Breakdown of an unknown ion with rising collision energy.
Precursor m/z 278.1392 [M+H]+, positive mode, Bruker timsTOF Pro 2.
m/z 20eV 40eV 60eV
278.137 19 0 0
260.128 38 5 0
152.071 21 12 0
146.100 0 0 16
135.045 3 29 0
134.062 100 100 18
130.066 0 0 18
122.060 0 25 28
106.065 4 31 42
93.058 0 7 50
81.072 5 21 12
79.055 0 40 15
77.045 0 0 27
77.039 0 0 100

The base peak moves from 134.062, C8H8NO+, at the lowest energy to 77.039, C6H5+, at the highest.
fragments	260.128 C15H18NO3+, 152.071 C8H10NO2+, 135.045 C8H7O2+, 134.062 C8H8NO+, 130.066 C9H8N+, 122.060 C7H8NO+, 106.065 C7H8N+, 93.058 C6H7N+
formula	C15H19NO4
smiles	c1cc(NC(=O)C2CCOC(C)C2)cc(C)c1C(=O)O
